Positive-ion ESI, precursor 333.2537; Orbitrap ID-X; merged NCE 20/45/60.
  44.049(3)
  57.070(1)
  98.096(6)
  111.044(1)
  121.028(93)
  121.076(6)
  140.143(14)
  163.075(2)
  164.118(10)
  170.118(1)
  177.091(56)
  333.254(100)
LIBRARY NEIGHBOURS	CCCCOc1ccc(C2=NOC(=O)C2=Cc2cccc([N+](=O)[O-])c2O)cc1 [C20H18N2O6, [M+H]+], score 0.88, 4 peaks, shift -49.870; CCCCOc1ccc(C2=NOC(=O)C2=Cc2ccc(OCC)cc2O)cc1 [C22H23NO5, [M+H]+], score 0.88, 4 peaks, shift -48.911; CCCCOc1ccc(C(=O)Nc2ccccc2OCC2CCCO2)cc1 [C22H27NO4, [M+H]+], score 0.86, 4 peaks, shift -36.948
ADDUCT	[M+H]+
CANDIDATE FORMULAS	C20H32N2O2 (+0.1 ppm), C15H33ClN6 (+2.7 ppm), C17H33FN2O3 (-3.3 ppm); 6 CHNOPSFCl formulas within 5 ppm
FORMULA	C20H32N2O2
FRAGMENTS	177.091 C11H13O2+, 140.143 C9H18N+, 121.076 C7H9N2+, 121.028 C7H5O2+, 98.096 C6H12N+
SMILES	O=C(NCC1CCN(C(C)C)CC1)c1ccc(OCCCC)cc1
